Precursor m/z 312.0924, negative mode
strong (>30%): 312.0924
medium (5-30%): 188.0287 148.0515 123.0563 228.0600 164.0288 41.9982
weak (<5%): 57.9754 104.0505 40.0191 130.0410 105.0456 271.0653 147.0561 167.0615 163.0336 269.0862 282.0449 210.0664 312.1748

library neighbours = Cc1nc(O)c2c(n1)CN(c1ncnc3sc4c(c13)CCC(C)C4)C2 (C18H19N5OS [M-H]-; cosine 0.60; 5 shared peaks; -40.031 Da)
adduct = [M-H]-
neutral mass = 313.0997
formula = C15H15N5OS
smiles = Cc1nc2c(c(=O)[nH]1)CN(c1ncnc3sc(C)c(C)c13)C2
instrument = Orbitrap ID-X, MSn scans merged into one pseudo-MS2
collision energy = NCE 20/40/45/60 merged
